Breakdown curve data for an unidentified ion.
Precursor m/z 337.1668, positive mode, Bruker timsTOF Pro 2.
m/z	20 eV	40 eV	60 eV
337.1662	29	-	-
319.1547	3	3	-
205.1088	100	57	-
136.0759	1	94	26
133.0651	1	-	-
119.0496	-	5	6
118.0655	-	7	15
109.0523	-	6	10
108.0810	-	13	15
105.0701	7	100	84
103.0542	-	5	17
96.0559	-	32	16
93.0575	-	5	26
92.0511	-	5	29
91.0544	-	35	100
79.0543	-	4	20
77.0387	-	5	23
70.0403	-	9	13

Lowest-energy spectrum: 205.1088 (C10H13N4O+) on top. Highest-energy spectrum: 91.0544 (C7H7+) on top.
Adduct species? [M+H]+
Assign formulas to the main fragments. 205.1088 C10H13N4O+; 136.0759 C8H10NO+; 118.0655 C8H8N+; 108.0810 C7H10N+; 105.0701 C8H9+; 103.0542 C8H7+; 96.0559 C4H6N3+; 93.0575 C6H7N+
Best-fit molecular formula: C19H20N4O2
Deduced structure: O=C(CCc1ccccc1)Nc1cccc(OCCn2cncn2)c1
